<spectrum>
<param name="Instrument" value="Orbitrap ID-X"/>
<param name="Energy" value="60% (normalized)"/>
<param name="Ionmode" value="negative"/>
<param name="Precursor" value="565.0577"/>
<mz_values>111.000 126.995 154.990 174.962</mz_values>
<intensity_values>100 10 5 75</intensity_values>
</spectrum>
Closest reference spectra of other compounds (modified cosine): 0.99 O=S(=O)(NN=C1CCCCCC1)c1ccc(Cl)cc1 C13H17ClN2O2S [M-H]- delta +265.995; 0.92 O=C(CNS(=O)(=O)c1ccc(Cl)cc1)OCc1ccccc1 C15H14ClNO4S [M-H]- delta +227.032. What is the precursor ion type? [M+HCOO]-. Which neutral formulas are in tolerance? C20H17ClF4N4O4S (0.0 ppm), C12H21ClF3N4O11P (+1.9 ppm), C17H16Cl2F6N6O2 (-4.0 ppm); 338 CHNOPSFCl formulas within 5 ppm. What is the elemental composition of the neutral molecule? C20H17ClF4N4O4S. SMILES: NC(=O)C(CCC(F)(F)F)N(Cc1ccc(-c2ncon2)cc1F)S(=O)(=O)c1ccc(Cl)cc1. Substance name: Avagacestat.
